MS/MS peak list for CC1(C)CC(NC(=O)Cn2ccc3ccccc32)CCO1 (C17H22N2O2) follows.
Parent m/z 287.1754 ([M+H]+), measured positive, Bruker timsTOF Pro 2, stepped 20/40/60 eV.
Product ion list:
> 30 %: 130.0656 [C9H8N+]. 5–30 %: 69.0697 [C5H9+], 77.0385 [C6H5+], 95.0855 [C7H11+], 103.0544, 113.0962 [C7H13O+], 156.0811, 168.0808, 175.0873 [C10H11N2O+], 201.1028 [C12H13N2O+], 213.1027 [C13H13N2O+], 231.1132 [C13H15N2O2+], 287.1757 [C17H23N2O2+]. ≤ 5 %: 67.0544 [C5H7+], 144.0808.
Ion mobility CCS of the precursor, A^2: 163.6
